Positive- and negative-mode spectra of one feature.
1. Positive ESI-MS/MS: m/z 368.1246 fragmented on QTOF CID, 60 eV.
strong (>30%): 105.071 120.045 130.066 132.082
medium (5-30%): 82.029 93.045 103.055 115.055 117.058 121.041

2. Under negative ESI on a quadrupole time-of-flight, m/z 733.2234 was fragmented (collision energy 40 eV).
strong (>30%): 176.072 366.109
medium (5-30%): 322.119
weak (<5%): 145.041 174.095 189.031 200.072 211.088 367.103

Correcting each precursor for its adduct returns 367.1173 from 368.1246 as [M+H]+; 367.1153 from 733.2234 as [2M-H]-.
{"formula": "C19H17N3O5", "fragments": "from the [M+H]+ precursor, 132.082 C9H10N+; 130.066 C9H8N+; 115.055 C9H7+; 105.071 C8H9+; 82.029 C4H4NO+", "smiles": "O=C(O)C1Cc2ccccc2CN1C(=O)CCc1nc(-c2ccco2)no1"}
